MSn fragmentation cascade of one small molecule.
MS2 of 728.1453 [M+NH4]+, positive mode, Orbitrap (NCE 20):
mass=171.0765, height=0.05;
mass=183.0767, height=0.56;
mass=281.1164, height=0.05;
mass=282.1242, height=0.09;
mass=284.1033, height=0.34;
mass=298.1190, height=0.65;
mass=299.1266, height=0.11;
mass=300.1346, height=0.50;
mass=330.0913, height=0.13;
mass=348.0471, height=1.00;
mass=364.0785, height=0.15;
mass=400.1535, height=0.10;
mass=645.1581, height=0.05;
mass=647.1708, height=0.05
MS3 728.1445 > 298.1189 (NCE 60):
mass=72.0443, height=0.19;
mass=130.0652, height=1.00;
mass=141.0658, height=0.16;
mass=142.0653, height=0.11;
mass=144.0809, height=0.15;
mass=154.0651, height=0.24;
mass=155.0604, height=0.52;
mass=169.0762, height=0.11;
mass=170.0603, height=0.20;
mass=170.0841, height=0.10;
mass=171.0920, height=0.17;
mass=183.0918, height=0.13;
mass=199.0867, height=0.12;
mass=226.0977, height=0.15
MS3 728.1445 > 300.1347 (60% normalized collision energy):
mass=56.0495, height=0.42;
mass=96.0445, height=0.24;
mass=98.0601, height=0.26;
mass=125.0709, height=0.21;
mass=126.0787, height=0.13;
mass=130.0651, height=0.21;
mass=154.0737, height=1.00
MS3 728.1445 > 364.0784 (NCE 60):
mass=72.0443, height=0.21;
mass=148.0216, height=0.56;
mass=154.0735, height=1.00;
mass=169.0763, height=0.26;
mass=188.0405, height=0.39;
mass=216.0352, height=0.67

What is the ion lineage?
C31H34N7O6S4+ -(C15H16N4O3S2)-> C16H18N3O3S2+
Empirical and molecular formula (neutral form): C31H30N6O6S4. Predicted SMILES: CN1C(=O)C2(Cc3cn(C45CC67SSC(CO)(C(=O)N6C4Nc4ccccc45)N(C)C7=O)c4ccccc34)SSC1(CO)C(=O)N2C. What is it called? Chetomin. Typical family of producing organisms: Chaetomiaceae.
